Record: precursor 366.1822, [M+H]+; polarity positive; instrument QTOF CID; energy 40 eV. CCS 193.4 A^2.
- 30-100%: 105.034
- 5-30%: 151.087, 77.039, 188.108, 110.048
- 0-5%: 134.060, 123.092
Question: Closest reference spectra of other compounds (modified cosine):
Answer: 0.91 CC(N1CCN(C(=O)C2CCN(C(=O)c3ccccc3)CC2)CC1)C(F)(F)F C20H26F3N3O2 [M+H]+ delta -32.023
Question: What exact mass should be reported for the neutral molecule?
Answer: 365.1739
Question: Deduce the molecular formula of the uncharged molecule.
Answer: C21H23N3O3
Question: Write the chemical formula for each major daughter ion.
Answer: 151.087 C8H11N2O+; 105.034 C7H5O+; 77.039 C6H5+
Question: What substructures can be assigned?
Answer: amide; benzene ring; pyridine; piperidine
Question: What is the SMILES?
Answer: CC1CN(C(=O)C2CCN(C(=O)c3ccccc3)CC2)c2cccnc2O1
